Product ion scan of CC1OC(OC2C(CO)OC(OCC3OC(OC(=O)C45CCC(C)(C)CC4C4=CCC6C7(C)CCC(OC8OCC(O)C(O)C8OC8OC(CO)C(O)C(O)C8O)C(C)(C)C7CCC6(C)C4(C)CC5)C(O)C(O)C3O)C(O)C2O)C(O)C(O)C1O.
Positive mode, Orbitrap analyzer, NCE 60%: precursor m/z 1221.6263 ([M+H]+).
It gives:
85.028 -- 100.0
71.049 -- 35.9
97.028 -- 24.6
83.049 -- 24.0
69.033 -- 19.4
95.085 -- 11.4
73.028 -- 10.9
